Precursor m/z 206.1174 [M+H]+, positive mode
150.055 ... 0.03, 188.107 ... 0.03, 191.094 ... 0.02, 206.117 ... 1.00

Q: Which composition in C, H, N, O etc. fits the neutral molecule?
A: C12H15NO2
Q: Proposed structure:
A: O=C(O)c1ccc(N2CCCCC2)cc1
Q: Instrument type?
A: Orbitrap ID-X
Q: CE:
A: 20% (normalized)
